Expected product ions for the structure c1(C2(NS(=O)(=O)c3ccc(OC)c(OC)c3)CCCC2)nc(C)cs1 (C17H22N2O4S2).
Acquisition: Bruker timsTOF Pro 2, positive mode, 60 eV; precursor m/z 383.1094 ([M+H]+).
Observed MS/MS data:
mz = { 166.0693, 100.0221, 112.0222, 138.0377, 164.0536, 137.0302, 151.0455, 67.0546, 73.0109, 150.0376, 132.0817, 168.0658, 102.0183, 133.0888, 91.0545, 94.0655 };
intensity = { 100, 95, 30, 24, 18, 16, 13, 12, 11, 8, 7, 6, 5, 4, 3, 3 };
ion = ["C9H12NS+", "C4H6NS+", "C5H6NS+", "C7H8NS+", "C9H10NS+", "C7H7NS+", "C8H9NS+", "C5H7+", "", "C8H8NS+", "", "", "", "", "C7H7+", ""]
CCS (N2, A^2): 187.2
